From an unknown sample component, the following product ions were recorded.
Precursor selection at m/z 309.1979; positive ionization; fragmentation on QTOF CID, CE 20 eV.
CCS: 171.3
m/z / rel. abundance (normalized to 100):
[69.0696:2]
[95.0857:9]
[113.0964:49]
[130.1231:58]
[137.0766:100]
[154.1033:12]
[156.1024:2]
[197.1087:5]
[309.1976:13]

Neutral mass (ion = [M+H]+): 309.1979 - 1.0073 = 308.1906 Da.
Within 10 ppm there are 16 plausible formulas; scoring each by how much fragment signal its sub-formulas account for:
C17H25FN2O2 +2.0 ppm, 99%
C9H24N8O4 -4.6 ppm, 50%
C10H22F2N8O +7.0 ppm, 54%
C12H28N4O3S +7.8 ppm, 52%
Fragment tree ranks C17H25FN2O2 first (+2.0 ppm, RDBE 6).
Main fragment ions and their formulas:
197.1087 C10H14FN2O+, loss of C7H12O
154.1033 C9H13FN+, loss of C8H13NO2
137.0766 C9H10F+, loss of C8H16N2O2
130.1231 C7H16NO+, loss of C10H10FNO
113.0964 C7H13O+, loss of C10H13FN2O
95.0857 C7H11+, loss of C10H15FN2O2
Fragments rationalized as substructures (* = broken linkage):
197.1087 *NC(=O)NCc1cc(C)c(F)c(C)c1
154.1033 *NCc1cc(C)c(F)c(C)c1
137.0766 *Cc1cc(C)c(F)c(C)c1
130.1231 *NC(C)C1CCOCC1
What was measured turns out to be CC(NC(=O)NCc1cc(C)c(F)c(C)c1)C1CCOCC1, i.e. C17H25FN2O2.
